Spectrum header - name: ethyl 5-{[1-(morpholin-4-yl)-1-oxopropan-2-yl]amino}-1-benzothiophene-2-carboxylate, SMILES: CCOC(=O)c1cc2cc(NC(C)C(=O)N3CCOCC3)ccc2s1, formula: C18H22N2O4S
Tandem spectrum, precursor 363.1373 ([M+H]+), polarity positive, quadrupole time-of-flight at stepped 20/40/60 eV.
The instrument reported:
m/z (Th) | relative abundance
88.0758 | 61
134.0189 | 96
149.0359 | 39
174.0374 | 94
175.0447 | 68
176.0510 | 64
193.0192 | 37
220.0433 | 582
222.0411 | 38
248.0746 | 999
250.0721 | 66
363.1373 | 77
